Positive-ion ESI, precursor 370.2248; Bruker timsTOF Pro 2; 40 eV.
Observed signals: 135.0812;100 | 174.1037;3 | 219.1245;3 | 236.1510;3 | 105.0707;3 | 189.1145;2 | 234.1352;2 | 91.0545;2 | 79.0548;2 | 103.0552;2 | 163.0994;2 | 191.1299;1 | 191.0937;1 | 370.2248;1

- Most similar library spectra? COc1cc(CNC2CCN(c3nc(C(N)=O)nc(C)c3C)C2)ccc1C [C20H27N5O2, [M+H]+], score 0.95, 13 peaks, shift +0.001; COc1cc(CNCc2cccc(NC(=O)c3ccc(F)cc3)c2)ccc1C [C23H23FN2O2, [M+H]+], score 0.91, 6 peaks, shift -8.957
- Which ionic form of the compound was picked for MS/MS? [M+H]+
- Neutral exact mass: 369.2165
- Candidate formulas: C17H28FN5O3 (-0.3 ppm), C15H30F3N5S (+0.3 ppm), C20H27N5O2 (+2.8 ppm), C15H28ClN9 (+5.2 ppm), C15H27F4N5O (+6.4 ppm); 33 CHNOPSFCl formulas within 10 ppm
- From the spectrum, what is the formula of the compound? C20H27N5O2
- Which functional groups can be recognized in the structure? amide, methoxy, secondary amine, benzene ring, pyrrolidine, pyrimidine
- Top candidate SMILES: COc1ccc(C)c(CNC2CCN(c3nc(C(N)=O)nc(C)c3C)C2)c1
